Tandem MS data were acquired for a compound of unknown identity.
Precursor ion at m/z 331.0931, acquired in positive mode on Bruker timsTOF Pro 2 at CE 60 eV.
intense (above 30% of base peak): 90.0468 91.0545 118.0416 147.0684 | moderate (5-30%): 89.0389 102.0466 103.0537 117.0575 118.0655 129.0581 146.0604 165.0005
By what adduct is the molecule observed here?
[M+H]+
Major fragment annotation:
165.0005 C8H5O2S+, 147.0684 C9H9NO+, 146.0604 C9H8NO+, 118.0655 C8H8N+, 118.0416 C8H6O+, 102.0466 C8H6+, 91.0545 C7H7+, 90.0468 C7H6+
Which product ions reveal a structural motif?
91.0545 = benzyl/tropylium
Formula:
C14H16F2N2O3S
SMILES:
O=C1NCCc2ccc(S(=O)(=O)N(CC(F)F)C3CC3)cc21
